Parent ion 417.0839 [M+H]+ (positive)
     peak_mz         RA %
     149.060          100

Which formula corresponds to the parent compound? C18H16ClF3N2O4
Total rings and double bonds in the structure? 10
Annotated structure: CN(Cc1ccc2c(c1)OCCO2)C(=O)Cn1cc(C(F)(F)F)cc(Cl)c1=O
MS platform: Bruker timsTOF Pro 2
Energy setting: 20 eV
Collision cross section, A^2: 180.9
